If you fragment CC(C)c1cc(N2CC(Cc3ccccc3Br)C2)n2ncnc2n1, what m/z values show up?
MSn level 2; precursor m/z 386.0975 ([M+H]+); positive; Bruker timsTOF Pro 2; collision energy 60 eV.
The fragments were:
190.1095  100.0 C9H12N5+
175.0864  85.6 C8H9N5+
174.0780  68.4 C8H8N5+
129.0705  46.1 C10H9+
130.0777  29.2 C10H10+
115.0548  23.8 C9H7+
168.9654  20.3 C7H6Br+
